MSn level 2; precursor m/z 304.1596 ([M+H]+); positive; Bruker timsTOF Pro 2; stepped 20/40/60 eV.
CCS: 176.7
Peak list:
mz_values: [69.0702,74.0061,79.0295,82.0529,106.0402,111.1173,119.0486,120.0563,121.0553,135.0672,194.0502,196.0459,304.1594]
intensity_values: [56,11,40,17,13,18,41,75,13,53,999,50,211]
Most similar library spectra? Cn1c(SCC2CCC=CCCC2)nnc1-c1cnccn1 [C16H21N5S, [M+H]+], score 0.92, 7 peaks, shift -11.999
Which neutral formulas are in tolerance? C15H21N5S (+1.8 ppm), C13H23FN3O2P (+3.7 ppm), C11H21N5O5 (-6.4 ppm), C11H23F2NO6 (+9.8 ppm); 20 CHNOPSFCl formulas within 10 ppm
What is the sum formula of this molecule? C15H21N5S
Interpreted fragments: 194.0502 C7H8N5S+; 79.0295 C4H3N2+; 69.0702 C5H9+
What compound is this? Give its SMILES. Cn1c(SCC2CCCCCC2)nnc1-c1cnccn1
Which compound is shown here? 2-{5-[(cycloheptylmethyl)sulfanyl]-4-methyl-4H-1,2,4-triazol-3-yl}pyrazine
